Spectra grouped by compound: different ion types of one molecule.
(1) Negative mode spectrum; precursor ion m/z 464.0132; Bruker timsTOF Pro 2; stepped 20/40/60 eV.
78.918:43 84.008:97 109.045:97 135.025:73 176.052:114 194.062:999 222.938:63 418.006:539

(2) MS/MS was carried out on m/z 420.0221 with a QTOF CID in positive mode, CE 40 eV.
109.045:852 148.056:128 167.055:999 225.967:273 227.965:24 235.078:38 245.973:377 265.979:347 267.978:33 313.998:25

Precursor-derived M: 419.0150 from 464.0132 as [M+HCOO]-, 419.0148 from 420.0221 as [M+H]+.
Formula: C17H14BrF4NO2
Fragments: from the [M+H]+ precursor, 265.979 C9H8BrF3N+; 245.973 C9H7BrF2N+; 148.056 C9H7FN+; 109.045 C7H6F+
Smiles: O=C(Cc1ccc(F)cc1)NC(CO)c1ccc(Br)cc1C(F)(F)F
